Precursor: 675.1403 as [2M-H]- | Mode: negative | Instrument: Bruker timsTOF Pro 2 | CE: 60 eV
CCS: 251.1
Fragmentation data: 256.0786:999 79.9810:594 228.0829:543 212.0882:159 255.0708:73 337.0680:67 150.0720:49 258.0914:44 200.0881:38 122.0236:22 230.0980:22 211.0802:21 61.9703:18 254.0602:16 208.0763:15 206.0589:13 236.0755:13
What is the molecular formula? C15H15FN2O4S
Formula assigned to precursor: C30H29F2N4O8S2-
Give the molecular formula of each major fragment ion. 228.0829 C14H11FNO-; 212.0882 C14H11FN-; 200.0881 C13H11FN-; 150.0720 C9H9FN-; 79.9810 H2NO2S-
Which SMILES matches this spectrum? Cc1oc(S(N)(=O)=O)cc1C(=O)Nc1ccc(C2CC2)c(F)c1
